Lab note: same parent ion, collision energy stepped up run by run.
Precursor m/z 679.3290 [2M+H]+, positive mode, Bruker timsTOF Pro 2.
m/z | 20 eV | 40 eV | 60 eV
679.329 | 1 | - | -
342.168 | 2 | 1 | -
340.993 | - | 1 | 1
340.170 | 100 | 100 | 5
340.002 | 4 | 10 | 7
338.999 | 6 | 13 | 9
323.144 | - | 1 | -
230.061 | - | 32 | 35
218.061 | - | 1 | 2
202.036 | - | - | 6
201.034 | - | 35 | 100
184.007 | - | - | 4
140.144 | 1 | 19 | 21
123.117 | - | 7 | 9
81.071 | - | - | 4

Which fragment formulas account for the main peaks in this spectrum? 140.144 C9H18N+. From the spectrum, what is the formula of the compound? C16H25N3O3S. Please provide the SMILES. Cc1[nH]c(C(=O)N2CC3(CCC3)C2C(C)C)c(C)c1S(N)(=O)=O.
